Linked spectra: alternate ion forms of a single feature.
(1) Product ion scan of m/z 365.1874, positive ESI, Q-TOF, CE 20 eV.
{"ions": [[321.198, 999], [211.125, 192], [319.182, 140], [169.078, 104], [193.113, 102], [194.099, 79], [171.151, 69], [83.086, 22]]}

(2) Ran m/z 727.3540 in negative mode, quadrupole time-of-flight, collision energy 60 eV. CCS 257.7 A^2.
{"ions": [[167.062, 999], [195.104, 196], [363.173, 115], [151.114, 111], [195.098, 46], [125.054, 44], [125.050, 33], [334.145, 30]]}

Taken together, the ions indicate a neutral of 364.1801 from 365.1874 as [M+H]+, 364.1806 from 727.3540 as [2M-H]-.
Question: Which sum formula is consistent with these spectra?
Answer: C19H25FN2O4
Question: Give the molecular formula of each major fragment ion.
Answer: from the [M+H]+ precursor, 321.198 C18H26FN2O2+; 319.182 C18H24FN2O2+; 211.125 C11H16FN2O+; 193.113 C11H14FN2+; 169.078 C8H10FN2O+
Question: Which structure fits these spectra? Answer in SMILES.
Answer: CC(=O)Nc1ccc(F)c(NC(=O)C(C)(CC(=O)O)C2CCCCC2)c1
